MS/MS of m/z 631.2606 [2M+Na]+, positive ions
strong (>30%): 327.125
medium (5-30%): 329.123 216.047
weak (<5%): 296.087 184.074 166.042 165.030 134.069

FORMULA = C15H20N4OS
FRAGMENTS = 327.125 C15H20N4NaOS+; 166.042 C5H9N3NaS+
GROUPS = amide; thioether; benzene ring
SMILES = CNC(=O)C(Cc1ccccc1)Sc1nnc(C)n1CC
INSTRUMENT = Bruker timsTOF Pro 2
COLLISION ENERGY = stepped 20/40/60 eV
CCS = 245.9
